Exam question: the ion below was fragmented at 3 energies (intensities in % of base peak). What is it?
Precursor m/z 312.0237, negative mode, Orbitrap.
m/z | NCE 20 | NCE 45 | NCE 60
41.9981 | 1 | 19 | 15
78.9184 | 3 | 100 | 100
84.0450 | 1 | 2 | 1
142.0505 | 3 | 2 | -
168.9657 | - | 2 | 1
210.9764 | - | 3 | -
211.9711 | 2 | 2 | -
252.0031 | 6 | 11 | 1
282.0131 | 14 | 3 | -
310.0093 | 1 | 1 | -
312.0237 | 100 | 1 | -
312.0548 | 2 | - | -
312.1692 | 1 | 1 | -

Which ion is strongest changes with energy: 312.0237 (C13H15BrNO3-) at the low end, 78.9184 (Br-) at the high end.
Q: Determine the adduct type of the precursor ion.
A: [M-H]-
Q: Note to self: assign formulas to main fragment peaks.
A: 282.0131 C12H13BrNO2-; 252.0031 C11H11BrNO-; 78.9184 Br-; 41.9981 CNO-
Q: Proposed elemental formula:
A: C13H16BrNO3
Q: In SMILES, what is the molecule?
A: Cc1c(Br)cccc1C(=O)NC1(CO)CCOC1
